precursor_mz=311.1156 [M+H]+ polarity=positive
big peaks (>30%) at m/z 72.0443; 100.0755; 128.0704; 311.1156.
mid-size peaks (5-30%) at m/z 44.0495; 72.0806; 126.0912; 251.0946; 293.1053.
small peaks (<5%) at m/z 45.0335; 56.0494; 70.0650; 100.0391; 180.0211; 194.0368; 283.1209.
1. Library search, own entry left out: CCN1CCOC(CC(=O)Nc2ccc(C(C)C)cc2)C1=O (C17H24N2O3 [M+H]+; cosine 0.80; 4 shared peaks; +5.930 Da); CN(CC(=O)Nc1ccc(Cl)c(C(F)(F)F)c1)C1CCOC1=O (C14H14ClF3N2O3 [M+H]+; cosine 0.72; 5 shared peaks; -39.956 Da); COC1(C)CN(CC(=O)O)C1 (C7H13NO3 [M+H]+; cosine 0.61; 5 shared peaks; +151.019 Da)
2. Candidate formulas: C14H19N2O4P (+0.3 ppm), C15H19ClN2O3 (-0.3 ppm), C14H11FN8 (-2.4 ppm), C11H20FN2O5P (-3.4 ppm), C12H20ClFN2O4 (-4.0 ppm); 21 CHNOPSFCl formulas within 5 ppm
3. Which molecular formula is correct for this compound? C15H19ClN2O3
4. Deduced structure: CCN1CCOC(CC(=O)Nc2ccc(C)c(Cl)c2)C1=O
5. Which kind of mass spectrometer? Orbitrap ID-X, MSn scans merged into one pseudo-MS2
6. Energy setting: stepped or merged NCE 20/30/40/60
